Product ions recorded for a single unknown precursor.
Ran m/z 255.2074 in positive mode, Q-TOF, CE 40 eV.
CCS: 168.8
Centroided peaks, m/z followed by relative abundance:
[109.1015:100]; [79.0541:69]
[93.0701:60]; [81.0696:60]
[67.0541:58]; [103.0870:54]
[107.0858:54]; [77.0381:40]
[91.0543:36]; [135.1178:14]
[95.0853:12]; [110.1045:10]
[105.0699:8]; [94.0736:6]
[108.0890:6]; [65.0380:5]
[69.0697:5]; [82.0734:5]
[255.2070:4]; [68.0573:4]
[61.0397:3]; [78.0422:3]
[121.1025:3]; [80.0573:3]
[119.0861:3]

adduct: [M+H]+
formula: C14H26N2O2
smiles: CC(C)NC(=O)NC1CCC2(CCOCC2)CC1
